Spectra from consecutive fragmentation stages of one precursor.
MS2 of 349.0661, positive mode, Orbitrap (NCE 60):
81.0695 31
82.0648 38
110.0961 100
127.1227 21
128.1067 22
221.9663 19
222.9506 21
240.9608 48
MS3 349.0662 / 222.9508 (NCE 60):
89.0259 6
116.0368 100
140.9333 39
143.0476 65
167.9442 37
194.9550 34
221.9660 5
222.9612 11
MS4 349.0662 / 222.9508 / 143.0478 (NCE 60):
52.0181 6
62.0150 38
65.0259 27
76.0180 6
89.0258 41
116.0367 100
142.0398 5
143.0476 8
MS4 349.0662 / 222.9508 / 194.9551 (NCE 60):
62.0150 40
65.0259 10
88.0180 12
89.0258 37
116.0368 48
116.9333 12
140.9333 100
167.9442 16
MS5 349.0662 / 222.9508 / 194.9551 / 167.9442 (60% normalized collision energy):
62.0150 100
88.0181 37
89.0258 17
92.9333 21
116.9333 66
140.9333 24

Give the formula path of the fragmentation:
C15H18BrN4O+, minus C7H14N2 gives C8H4BrN2O+, minus CO gives C7H4BrN2+, minus CHN gives C6H3BrN+
- Which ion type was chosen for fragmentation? [M+H]+
- Molecular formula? C15H17BrN4O
- What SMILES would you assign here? O=C(NC1CN2CCC1CC2)c1cc(Br)cc2[nH]cnc12
